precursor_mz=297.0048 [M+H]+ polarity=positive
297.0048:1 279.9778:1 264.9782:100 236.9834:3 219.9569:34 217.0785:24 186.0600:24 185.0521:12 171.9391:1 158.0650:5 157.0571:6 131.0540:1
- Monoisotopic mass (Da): 295.9972
- Chemical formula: C9H11BrF2N2O2
- Peak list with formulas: 264.9782 C8H8BrF2N2O+, 219.9569 C7H5BrF2N+, 217.0785 C9H11F2N2O2+, 186.0600 C8H8F2N2O+, 185.0521 C8H7F2N2O+, 158.0650 C7H8F2N2+, 157.0571 C7H7F2N2+
- Which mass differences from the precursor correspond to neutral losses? CH4O (methanol) to 264.9782; BrH (hydrogen bromide) to 217.0785
- Rings/DBs: 4
- Compound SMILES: COC(=O)c1cc(Br)cn1CC(F)(F)CN
- Instrument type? Orbitrap ID-X
- Energy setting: NCE 30%
